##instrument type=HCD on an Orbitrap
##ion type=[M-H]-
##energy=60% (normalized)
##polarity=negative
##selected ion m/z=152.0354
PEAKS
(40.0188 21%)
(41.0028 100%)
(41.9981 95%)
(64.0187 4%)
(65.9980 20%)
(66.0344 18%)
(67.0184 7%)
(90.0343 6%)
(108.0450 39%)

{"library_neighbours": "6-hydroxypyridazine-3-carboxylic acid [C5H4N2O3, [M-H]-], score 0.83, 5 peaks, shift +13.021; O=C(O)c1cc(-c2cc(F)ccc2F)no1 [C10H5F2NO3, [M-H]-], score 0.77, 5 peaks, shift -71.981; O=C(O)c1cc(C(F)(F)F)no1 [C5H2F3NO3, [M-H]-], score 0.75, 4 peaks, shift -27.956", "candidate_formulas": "C7H7NO3 (+0.5 ppm), C5H9F2NS (+2.0 ppm)", "formula": "C7H7NO3", "precursor_ion": "C7H6NO3-", "fragments": "108.0450 C6H6NO-; 90.0343 C6H4N-; 66.0344 C4H4N-; 64.0187 C4H2N-; 41.9981 CNO-", "smiles": "Cc1cc(=O)[nH]cc1C(=O)O", "name": "4-methyl-6-oxo-1,6-dihydropyridine-3-carboxylic acid"}
